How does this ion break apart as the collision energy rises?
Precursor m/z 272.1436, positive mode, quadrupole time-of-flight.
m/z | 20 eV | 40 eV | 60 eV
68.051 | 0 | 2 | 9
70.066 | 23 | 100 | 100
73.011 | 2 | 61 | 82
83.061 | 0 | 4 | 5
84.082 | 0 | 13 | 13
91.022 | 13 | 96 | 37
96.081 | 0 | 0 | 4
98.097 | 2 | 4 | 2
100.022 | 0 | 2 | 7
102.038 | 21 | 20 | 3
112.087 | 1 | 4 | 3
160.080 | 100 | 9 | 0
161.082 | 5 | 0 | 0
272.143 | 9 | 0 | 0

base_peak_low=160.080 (C7H14NOS+); base_peak_high=70.066 (C4H8N+)
{"adduct": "[M+H]+", "formula": "C12H21N3O2S", "smiles": "C1(C)CN(Cc2noc(CCC)n2)CC(C)S1=O"}
